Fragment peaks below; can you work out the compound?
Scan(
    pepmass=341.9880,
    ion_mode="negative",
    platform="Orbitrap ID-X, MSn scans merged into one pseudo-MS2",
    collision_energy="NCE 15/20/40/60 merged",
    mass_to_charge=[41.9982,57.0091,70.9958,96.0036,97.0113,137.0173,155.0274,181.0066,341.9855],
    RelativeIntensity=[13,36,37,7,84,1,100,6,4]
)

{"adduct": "[M-H]-", "formula": "C13H11Cl2N3O2S", "smiles": "Cc1ccsc1C(=O)NNC(=O)Nc1ccc(Cl)c(Cl)c1"}
